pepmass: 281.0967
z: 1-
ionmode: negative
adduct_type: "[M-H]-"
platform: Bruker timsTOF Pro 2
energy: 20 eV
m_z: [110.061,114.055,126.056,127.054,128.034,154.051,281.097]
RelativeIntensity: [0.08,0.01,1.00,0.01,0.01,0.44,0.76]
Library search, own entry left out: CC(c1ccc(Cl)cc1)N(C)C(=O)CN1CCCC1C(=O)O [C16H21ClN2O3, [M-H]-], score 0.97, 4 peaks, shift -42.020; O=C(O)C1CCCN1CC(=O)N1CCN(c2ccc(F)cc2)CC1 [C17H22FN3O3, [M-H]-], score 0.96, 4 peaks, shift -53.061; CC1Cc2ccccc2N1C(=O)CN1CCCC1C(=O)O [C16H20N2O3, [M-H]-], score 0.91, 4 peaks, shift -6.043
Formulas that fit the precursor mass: C13H18N2O3S (+0.6 ppm), C13H15F5O (-1.2 ppm), C11H20FO5P (+2.6 ppm), C10H19FN2O4S (-3.5 ppm), C8H13F3N6O2 (-4.4 ppm); 33 CHNOPSFCl formulas within 10 ppm
Formula: C13H18N2O3S
Functional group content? carboxylic acid; amide; tertiary amine; pyrrolidine; thiophene
Best-matching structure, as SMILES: CN(Cc1cccs1)C(=O)CN1CCCC1C(=O)O
Name: 1-({methyl[(thiophen-2-yl)methyl]carbamoyl}methyl)pyrrolidine-2-carboxylic acid
